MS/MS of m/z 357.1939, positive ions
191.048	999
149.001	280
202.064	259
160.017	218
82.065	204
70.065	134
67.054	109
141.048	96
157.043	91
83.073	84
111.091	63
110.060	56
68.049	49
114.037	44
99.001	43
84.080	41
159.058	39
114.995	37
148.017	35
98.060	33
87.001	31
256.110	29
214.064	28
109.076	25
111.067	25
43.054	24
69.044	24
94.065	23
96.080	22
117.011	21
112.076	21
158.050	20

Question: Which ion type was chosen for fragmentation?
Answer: [M+H]+
Question: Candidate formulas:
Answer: C17H21FN8 (-2.0 ppm), C11H29ClN8OS (-2.1 ppm), C16H28N4O3S (-4.5 ppm); 24 CHNOPSFCl formulas within 5 ppm
Question: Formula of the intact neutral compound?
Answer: C16H28N4O3S
Question: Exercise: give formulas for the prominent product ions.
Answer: 202.064 C7H12N3O2S+, 191.048 C6H11N2O3S+, 160.017 C4H6N3O2S+
Question: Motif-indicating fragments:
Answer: 84.080 = tetrahydropyridinium (piperidine type)
Question: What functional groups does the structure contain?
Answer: amide, sulfonamide, piperidine, imidazole
Question: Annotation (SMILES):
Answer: CCC(C)NC(=O)C1CCN(S(=O)(=O)c2cn(C(C)C)cn2)CC1
Question: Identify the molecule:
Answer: N-(BUTAN-2-YL)-1-{[1-(PROPAN-2-YL)-1H-IMIDAZOL-4-YL]SULFONYL}PIPERIDINE-4-CARBOXAMIDE
Question: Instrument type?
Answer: Orbitrap ID-X
Question: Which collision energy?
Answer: 60% (normalized)
